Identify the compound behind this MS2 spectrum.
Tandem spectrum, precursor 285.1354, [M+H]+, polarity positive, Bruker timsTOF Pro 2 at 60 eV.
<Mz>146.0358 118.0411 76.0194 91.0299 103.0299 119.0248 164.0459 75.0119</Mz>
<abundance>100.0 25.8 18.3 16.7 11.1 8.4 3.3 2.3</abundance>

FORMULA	C15H16N4O2
GROUPS	amide, pyridine, pyrimidine
SMILES	O=C(NCC1(C2CC2)CC1)c1cc2c(=O)[nH]cnc2cn1
